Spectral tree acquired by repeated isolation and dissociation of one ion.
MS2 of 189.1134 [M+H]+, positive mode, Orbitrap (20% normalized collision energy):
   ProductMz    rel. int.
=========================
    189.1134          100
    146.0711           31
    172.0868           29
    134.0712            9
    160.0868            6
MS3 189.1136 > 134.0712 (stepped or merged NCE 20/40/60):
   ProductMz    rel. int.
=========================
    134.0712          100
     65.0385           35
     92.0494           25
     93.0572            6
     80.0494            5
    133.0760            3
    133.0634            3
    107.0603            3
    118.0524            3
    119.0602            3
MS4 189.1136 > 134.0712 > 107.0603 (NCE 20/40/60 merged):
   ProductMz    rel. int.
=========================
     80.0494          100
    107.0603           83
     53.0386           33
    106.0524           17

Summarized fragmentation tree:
C10H13N4+ -(C3H5N)-> C7H8N3+ -(CHN)-> C6H7N2+
Deduce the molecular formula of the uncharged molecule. C10H12N4
2D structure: NC1CN(c2nc3ccccc3[nH]2)C1
